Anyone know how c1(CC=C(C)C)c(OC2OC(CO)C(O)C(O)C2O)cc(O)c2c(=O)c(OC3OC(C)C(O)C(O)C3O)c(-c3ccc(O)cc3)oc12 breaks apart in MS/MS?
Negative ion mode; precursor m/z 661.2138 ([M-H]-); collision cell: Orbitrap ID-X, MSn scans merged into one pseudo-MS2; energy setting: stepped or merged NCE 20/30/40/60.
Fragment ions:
# ProductMz Height
661.2139 0.104
514.1495 0.054
499.1621 0.026
395.1141 0.045
353.1028 1.000
351.0866 0.412
330.0375 0.035
323.0916 0.181
298.0480 0.532
296.0316 0.025
295.0967 0.027
253.0507 0.039
241.0506 0.027
225.0558 0.029
217.0498 0.235
173.0602 0.029
164.0115 0.122
163.0037 0.133
136.0167 0.463
108.0218 0.072
